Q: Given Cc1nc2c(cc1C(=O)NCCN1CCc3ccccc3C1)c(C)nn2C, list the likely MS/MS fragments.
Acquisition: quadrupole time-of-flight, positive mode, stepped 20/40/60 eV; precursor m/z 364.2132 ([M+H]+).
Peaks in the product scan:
| m/z | rel. int. | ion |
|---|---|---|
| 92.0500 | 2 |  |
| 119.0609 | 4 |  |
| 120.0574 | 3 |  |
| 133.0771 | 3 |  |
| 160.0901 | 32 |  |
| 188.0827 | 100 | C10H10N3O+ |
| 231.1252 | 91 | C12H15N4O+ |
| 364.2136 | 58 | C21H26N5O+ |
Collision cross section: 196.9
